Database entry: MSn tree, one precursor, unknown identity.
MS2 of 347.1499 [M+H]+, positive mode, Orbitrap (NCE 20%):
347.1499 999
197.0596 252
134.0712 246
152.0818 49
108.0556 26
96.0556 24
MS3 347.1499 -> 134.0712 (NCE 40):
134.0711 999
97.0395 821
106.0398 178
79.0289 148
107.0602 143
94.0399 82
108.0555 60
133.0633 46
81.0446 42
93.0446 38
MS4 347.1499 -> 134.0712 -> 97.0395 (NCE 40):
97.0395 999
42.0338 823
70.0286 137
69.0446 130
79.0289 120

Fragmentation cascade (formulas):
C20H19N4O2+ -(C13H11NO2)-> C7H8N3+
Q: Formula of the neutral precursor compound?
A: C20H18N4O2
Q: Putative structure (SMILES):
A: O=C(c1ccc(Oc2ccccc2)cc1)N1CC(Nc2ncccn2)C1
